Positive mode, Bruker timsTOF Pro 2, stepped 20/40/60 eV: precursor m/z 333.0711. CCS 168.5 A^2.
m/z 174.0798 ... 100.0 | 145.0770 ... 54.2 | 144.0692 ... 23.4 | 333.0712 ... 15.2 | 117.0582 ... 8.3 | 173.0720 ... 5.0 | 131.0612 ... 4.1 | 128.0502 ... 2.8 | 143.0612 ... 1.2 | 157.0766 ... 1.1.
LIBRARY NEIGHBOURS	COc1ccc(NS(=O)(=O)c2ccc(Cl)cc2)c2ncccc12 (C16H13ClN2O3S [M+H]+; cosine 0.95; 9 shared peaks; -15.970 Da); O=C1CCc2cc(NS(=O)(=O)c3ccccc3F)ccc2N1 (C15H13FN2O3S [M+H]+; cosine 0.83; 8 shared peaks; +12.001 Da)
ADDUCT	[M+H]+
CANDIDATE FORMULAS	C10H12F4N2O6 (+2.0 ppm), C16H13FN2O3S (+2.2 ppm), C14H15F2O5P (+3.9 ppm), C11H20Cl2FN2O2P (+4.4 ppm), C11H14ClFN6OS (+4.8 ppm); 99 CHNOPSFCl formulas within 10 ppm
FORMULA	C16H13FN2O3S
PRECURSOR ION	C16H14FN2O3S+
GROUPS	methoxy, aniline nitrogen, sulfonamide, benzene ring, pyridine, aryl fluoride
SMILES	COc1ccc(NS(=O)(=O)c2ccc(F)cc2)c2ncccc12
